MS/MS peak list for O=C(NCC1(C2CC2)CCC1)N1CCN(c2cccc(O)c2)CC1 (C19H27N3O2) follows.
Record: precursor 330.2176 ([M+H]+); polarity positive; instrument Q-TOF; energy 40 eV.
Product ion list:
91.0542;3 <C7H7+>,109.1015;4 <C8H13+>,122.0600;4 <C7H8NO+>,134.0607;13 <C8H8NO+>,135.0678;15 <C8H9NO+>,136.0760;89 <C8H10NO+>,147.0680;2 <C9H9NO+>,148.0762;4 <C9H10NO+>,160.0746;2 <C10H10NO+>,162.0916;15 <C10H12NO+>,163.0885;7 <C9H11N2O+>,176.0948;5 <C10H12N2O+>,177.1018;12 <C10H13N2O+>,179.1184;100 <C10H15N2O+>,205.0972;29 <C11H13N2O2+>
CCS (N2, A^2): 186.3
